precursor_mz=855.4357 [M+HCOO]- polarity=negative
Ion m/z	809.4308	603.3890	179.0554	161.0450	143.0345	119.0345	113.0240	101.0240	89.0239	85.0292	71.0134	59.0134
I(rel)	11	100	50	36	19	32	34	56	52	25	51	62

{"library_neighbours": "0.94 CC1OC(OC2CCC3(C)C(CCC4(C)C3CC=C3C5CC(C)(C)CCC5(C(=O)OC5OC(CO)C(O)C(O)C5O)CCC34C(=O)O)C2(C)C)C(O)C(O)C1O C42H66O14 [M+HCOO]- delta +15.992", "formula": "C42H66O15", "fragments": "603.3890 C35H55O8-, 101.0240 C4H5O3-, 89.0239 C3H5O3-, 71.0134 C3H3O2-, 59.0134 C2H3O2-", "np_class": "Terpenoids > Triterpenoids", "smiles": "CC1CCC2(C(=O)OC3OC(CO)C(O)C(O)C3O)CCC3(C(=O)O)C(=CCC4C5(C)CCC(OC6OC(CO)C(O)C(O)C6O)C(C)(C)C5CCC43C)C2C1C", "main_family": "Rubiaceae", "instrument": "Orbitrap ID-X", "collision_energy": "stepped or merged NCE 15/20/60"}
